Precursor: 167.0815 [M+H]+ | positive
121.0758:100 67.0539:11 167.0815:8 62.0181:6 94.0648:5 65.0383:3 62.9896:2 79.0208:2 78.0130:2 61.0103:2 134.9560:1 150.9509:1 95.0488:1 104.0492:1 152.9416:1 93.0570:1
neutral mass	166.0742
candidate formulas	C8H10N2O2 (0.0 ppm)
formula	C8H10N2O2
precursor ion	C8H11N2O2+
fragments	121.0758 C7H9N2+
smiles	C(C(=O)O)n1cc(C2CC2)cn1
instrument	Orbitrap ID-X
collision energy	NCE 30
